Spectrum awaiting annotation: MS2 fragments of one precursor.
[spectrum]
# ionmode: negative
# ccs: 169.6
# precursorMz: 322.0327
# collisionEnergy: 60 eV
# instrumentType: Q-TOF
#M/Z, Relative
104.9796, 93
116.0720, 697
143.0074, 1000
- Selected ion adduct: [M-H]-
- What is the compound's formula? C12H15ClFNO4S
- Putative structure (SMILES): CCCN(CC(=O)O)S(=O)(=O)Cc1c(F)cccc1Cl
